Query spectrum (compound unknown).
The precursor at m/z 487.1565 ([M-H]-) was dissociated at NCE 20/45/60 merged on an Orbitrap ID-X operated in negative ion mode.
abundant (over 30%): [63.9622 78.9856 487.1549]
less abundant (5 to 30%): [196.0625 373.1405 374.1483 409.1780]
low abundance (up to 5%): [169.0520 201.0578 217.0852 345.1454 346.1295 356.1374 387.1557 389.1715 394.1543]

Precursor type [M-H]-; M(neutral) = 487.1565 + 1.0073 = 488.1638 Da.
formula_candidates=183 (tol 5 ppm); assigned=C22H25FN6O4S; error=-0.9 ppm; rdbe=13
Interpretation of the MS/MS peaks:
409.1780 C21H22FN6O2-, loss of CH2O2S
196.0625 C10H6N5-, loss of C12H18FNO4S
78.9856 CH3O2S-, loss of C21H21FN6O2
63.9622 O2S-, loss of C22H24FN6O2
It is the C22H25FN6O4S compound drawn as c1ccc(Nc2nc(Nc3ccc(N4CCOCC4)cc3OC)ncc2F)c(NS(C)(=O)=O)c1.
